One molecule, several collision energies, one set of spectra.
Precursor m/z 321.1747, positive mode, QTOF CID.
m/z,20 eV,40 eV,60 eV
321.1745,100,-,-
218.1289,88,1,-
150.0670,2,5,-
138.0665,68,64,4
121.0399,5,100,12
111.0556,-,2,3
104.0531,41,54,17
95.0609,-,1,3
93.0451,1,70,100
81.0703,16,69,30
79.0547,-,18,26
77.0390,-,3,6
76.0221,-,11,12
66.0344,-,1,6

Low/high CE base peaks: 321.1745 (C16H25N4OS+) / 93.0451 (C5H5N2+).
- Adduct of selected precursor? [M+H]+
- Main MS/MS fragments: 218.1289 C12H16N3O+; 138.0665 C6H8N3O+; 121.0399 C6H5N2O+; 104.0531 C4H10NS+; 93.0451 C5H5N2+; 81.0703 C6H9+; 79.0547 C6H7+; 76.0221 C2H6NS+
- Neutral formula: C16H24N4OS
- Best-matching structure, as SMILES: Cc1cnc(C(=O)NCC2(N3CCSCC3)CCCC2)cn1
- Substance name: 5-methyl-N-{[1-(thiomorpholin-4-yl)cyclopentyl]methyl}pyrazine-2-carboxamide
